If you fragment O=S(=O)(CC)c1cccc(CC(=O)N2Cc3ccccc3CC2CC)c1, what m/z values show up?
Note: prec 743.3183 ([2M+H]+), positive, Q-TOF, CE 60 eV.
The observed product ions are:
372.163 100
162.129 49
145.102 33
183.049 7
133.102 6
91.055 6
117.071 4
